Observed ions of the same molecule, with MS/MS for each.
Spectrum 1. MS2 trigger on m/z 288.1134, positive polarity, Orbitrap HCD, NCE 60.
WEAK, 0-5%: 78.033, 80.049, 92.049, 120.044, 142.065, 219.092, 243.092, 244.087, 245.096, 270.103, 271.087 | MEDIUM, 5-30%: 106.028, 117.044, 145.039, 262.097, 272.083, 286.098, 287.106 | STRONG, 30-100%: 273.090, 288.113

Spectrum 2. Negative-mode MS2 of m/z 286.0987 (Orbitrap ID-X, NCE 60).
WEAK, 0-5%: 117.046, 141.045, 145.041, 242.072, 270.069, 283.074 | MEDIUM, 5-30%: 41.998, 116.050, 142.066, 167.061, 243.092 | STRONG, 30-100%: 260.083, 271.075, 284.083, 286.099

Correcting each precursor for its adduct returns 287.1061 from 288.1134 as [M+H]+, 287.1060 from 286.0987 as [M-H]-.
Suggest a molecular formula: C18H13N3O. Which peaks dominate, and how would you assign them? from the [M+H]+ precursor, 273.090 C17H11N3O+, 272.083 C17H10N3O+, 262.097 C16H12N3O+, 145.039 C8H5N2O+, 117.044 C7H5N2+. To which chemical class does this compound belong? Indoles and derivatives. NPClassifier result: Alkaloids; Tryptophan alkaloids. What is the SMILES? c1cccc2[nH]c3c(c12)CCn1c-3cc2ccncc2c1=O. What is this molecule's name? Parvine. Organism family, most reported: Rubiaceae.
